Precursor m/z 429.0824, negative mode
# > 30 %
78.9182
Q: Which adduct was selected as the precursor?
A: [M-H]-
Q: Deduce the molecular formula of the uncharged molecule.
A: C21H23BrN2O3
Q: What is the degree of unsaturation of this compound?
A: 11
Q: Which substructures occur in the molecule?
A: amide; methoxy; carbamate; benzene ring; aryl bromide
Q: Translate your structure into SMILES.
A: c1cc2c(cc1Br)C(C(=O)Nc1c(C)cc(C)cc1C)N(C(=O)OC)CC2
Q: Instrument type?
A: Orbitrap ID-X
Q: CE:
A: 60% (normalized)
